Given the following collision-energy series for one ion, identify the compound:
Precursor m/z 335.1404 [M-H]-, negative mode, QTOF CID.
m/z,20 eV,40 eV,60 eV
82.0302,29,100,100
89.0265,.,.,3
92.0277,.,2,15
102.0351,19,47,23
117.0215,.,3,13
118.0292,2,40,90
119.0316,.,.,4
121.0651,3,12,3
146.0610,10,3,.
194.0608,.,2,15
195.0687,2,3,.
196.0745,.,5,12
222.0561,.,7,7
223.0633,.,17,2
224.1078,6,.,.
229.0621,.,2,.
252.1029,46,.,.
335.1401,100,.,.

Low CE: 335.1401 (C20H19N2O3-) most intense. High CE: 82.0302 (C4H4NO-) most intense.
Write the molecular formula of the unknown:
C20H20N2O3
Proposed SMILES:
CCOc1ccc(C(NC(=O)c2ocnc2C)c2ccccc2)cc1
